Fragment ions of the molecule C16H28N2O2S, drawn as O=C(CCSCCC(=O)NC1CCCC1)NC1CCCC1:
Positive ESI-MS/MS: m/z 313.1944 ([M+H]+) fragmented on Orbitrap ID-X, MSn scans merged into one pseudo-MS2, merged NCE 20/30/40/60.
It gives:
55.018 / 92
61.010 / 16
69.070 / 27
72.044 / 100
86.096 / 44
114.037 / 14
140.107 / 98
143.016 / 25
174.095 / 41
227.121 / 24
228.105 / 82
313.194 / 95
